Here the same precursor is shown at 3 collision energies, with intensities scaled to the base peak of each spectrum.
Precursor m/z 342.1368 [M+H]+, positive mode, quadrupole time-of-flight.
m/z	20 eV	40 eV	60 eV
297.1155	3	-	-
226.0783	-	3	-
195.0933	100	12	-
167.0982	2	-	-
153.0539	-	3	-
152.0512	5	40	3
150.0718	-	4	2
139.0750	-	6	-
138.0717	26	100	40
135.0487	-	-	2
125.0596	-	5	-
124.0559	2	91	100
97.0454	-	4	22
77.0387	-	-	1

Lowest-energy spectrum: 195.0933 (C10H12FN2O+) on top. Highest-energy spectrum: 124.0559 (C7H7FN+) on top.
- what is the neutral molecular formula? C17H16FN5O2
- Give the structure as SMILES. CN(Cc1nc(-c2ccccn2)no1)C(C(N)=O)c1cccc(F)c1
